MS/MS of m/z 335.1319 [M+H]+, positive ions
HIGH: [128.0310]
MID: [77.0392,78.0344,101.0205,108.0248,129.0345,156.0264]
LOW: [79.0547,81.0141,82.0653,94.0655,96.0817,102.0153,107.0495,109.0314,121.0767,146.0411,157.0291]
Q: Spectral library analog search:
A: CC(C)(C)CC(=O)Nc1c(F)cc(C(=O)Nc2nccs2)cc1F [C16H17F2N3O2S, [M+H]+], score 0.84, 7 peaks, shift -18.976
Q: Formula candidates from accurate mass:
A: C16H16F2N4O2 (+1.5 ppm), C10H18N6O7 (+2.8 ppm), C11H17ClF2N8 (+4.0 ppm), C16H19FN4OS (-5.2 ppm), C13H22F4O3S (+6.1 ppm); 68 CHNOPSFCl formulas within 10 ppm
Q: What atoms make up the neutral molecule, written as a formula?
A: C16H16F2N4O2
Q: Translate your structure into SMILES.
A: Cc1nnc(C23CCC2CCN3C(=O)c2ccc(C(F)F)nc2)o1
Q: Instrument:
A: Bruker timsTOF Pro 2
Q: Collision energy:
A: 60 eV
Q: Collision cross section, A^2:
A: 179.6
